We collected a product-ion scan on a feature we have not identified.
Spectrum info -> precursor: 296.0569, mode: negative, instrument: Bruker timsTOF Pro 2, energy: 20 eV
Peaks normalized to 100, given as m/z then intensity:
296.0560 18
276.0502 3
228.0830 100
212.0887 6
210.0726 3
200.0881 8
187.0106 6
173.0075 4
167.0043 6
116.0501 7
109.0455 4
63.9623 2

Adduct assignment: [M-H]-
Provide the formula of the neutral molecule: C14H13F2NO2S
Which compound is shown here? 1-(2-fluorophenyl)-N-[(4-fluorophenyl)methyl]methanesulfonamide
SMILES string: O=S(=O)(Cc1ccccc1F)NCc1ccc(F)cc1
